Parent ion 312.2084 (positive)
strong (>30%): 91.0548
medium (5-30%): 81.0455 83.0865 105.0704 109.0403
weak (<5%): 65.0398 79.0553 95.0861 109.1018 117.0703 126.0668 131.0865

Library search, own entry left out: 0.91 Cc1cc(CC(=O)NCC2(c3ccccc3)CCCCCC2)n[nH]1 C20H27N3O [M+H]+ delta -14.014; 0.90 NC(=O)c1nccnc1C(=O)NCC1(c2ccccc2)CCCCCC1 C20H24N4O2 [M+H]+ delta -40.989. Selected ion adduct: [M+H]+. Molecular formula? C19H25N3O. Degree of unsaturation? 9. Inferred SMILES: O=C(Cc1ccn[nH]1)NC(CC1CCCCC1)c1ccccc1. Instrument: Bruker timsTOF Pro 2. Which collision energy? 40 eV.
